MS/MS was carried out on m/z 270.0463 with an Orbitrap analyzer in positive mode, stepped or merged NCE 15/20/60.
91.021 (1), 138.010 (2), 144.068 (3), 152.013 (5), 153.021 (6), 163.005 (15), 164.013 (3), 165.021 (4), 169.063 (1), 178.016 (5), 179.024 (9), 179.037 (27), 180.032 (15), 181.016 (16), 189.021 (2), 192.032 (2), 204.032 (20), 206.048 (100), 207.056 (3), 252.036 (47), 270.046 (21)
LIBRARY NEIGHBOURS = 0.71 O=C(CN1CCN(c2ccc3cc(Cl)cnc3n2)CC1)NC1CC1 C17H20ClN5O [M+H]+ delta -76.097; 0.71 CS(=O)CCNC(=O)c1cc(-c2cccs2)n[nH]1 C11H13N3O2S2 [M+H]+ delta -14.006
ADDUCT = [M+H]+
FORMULA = C11H12ClN3OS
FRAGMENTS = 252.036 C11H11ClN3S+; 206.048 C10H9ClN3+; 204.032 C10H7ClN3+; 180.032 C8H7ClN3+; 163.005 C8H4ClN2+
SMILES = C[S+]([O-])CCNc1ccc2cc(Cl)cnc2n1
